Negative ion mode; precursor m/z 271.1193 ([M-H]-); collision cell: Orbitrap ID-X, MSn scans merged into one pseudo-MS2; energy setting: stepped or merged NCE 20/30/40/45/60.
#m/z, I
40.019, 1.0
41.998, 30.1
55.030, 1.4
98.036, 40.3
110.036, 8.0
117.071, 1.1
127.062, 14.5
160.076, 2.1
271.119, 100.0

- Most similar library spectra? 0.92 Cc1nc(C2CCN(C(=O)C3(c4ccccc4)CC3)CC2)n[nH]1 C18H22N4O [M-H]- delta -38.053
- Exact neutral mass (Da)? 272.1273
- Formula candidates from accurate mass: C9H17ClN8 (+0.4 ppm), C14H16N4O2 (-2.8 ppm), C6H18ClFN8O (-3.8 ppm), C7H21FN6S2 (+4.6 ppm); 10 CHNOPSFCl formulas within 5 ppm
- Formula: C14H16N4O2
- Fragment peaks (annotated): 127.062 C4H7N4O-, 110.036 C4H4N3O-, 98.036 C3H4N3O-, 41.998 CNO-
- What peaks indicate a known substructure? 41.998 = cyanate
- Enter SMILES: O=c1[nH]nc(CCNC(=O)C2CC2c2ccccc2)[nH]1
